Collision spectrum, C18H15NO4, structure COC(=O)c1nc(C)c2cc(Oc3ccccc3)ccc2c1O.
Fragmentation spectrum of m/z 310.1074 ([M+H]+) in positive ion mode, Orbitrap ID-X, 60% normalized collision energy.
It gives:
+++ (above 30% of base peak): [195.0805,222.0916]
++ (5-30%): [65.0385,116.0494,129.0573,194.0965,237.0786,250.0865,252.1021]
+ (below 5%): [111.0440,167.0856,181.0649,206.0603,234.0917,238.0865,268.0972]
